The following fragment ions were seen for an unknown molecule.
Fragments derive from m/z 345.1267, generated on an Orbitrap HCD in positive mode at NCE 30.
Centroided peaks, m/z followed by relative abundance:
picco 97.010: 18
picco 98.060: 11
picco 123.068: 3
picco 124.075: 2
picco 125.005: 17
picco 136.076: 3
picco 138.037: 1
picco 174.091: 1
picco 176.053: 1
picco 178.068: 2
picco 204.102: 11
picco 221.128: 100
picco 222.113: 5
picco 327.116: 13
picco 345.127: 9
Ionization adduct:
[M+H]+
What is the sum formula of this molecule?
C18H20N2O3S
Annotated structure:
COc1ccc(N2CC(CNC(=O)Cc3cccs3)CC2=O)cc1
